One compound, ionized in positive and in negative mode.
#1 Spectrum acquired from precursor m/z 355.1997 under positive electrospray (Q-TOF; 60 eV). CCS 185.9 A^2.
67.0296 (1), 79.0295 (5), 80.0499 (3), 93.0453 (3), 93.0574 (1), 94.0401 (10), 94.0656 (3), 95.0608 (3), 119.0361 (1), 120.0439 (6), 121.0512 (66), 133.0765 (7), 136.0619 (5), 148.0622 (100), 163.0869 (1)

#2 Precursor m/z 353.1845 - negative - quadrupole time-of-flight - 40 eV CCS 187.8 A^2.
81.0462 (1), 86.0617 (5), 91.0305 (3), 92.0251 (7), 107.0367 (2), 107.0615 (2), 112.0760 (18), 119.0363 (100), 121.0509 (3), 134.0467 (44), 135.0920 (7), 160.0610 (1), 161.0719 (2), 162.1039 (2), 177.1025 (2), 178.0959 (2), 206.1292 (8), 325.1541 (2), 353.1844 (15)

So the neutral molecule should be 354.1924 from 355.1997 as [M+H]+, 354.1918 from 353.1845 as [M-H]-.
- Formula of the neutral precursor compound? C17H22N8O
- Fragmentation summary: from the [M+H]+ precursor, 148.0622 C6H6N5+; 136.0619 C5H6N5+; 133.0765 C8H9N2+; 121.0512 C5H5N4+; 79.0295 C4H3N2+
- Annotation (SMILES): C1CC(=O)N(CC)C(c2cnn(C)c2)C1CNc1ccc2nncn2n1
